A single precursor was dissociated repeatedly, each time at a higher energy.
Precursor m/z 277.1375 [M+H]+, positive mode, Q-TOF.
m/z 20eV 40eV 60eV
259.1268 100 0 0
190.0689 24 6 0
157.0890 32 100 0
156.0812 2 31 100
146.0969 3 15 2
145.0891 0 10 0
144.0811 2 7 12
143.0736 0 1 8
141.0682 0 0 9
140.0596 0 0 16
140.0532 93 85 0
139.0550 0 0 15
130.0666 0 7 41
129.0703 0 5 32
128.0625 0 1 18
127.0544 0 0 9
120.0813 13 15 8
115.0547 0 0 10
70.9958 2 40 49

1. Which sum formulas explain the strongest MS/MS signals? 259.1268 C15H19N2S+, 140.0532 C7H10NS+, 130.0666 C9H8N+, 120.0813 C8H10N+
2. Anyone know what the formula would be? C15H20N2OS
3. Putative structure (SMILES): C(C)(C)c1nc(CNc2cc(CO)ccc2C)cs1
